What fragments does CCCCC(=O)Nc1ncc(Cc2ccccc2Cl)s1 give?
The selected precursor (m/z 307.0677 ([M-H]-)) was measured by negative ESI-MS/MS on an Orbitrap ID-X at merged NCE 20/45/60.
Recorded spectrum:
abundant (over 30%): [307.068]
less abundant (5 to 30%): [223.010 187.033 125.071 118.029 97.994]
